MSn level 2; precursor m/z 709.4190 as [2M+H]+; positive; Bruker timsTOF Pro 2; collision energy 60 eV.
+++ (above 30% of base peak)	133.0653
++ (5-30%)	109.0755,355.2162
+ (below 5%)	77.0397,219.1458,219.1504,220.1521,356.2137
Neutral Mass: 354.2056
Formula: C20H26N4O2
Precursor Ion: C40H53N8O4+
Rdbe: 10
Smiles: CCc1ccc(C(=O)N2CCN(C(=O)Cc3c(C)n[nH]c3C)CC2)cc1
